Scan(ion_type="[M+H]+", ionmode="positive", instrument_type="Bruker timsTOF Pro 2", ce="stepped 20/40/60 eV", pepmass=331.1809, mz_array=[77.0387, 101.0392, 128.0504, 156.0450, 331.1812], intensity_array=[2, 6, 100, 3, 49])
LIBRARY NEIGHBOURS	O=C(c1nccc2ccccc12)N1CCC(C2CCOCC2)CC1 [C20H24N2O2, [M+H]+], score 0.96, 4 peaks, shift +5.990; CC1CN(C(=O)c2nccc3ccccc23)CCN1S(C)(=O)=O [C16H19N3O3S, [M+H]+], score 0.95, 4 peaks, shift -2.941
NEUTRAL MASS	330.1732
FORMULA	C22H22N2O
SMILES	O=C(c1nccc2ccccc12)N1CCC(Cc2ccccc2)CC1
